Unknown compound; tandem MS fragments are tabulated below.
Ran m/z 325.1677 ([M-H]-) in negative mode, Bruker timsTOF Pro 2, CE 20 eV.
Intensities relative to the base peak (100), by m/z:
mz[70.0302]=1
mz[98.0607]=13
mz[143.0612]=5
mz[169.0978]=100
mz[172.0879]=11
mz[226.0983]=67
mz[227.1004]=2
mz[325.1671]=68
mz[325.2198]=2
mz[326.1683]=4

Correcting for [M-H]-, the parent compound comes out at 325.1677 + 1.0073 = 326.1750 Da.
Taking C18H22N4O2 from the 33 candidates at 10 ppm (+2.1 ppm error, RDBE 10).
Proposed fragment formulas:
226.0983 C13H12N3O-, loss of C5H9NO
172.0879 C10H10N3-, loss of C8H11NO2
169.0978 C8H13N2O2-, loss of C10H8N2
143.0612 C9H7N2-, loss of C9H14N2O2
98.0607 C5H8NO-, loss of C13H13N3O
Pieces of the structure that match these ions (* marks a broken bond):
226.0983 *CCC(=O)NCc1ncc(-c2ccccc2)[nH]1
172.0879 *NCc1ncc(-c2ccccc2)[nH]1
169.0978 *NC(=O)CCNC(=O)C1CC1C
143.0612 *c1ncc(-c2ccccc2)[nH]1
This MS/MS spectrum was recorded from CC1CC1C(=O)NCCC(=O)NCc1ncc(-c2ccccc2)[nH]1, which has the formula C18H22N4O2.
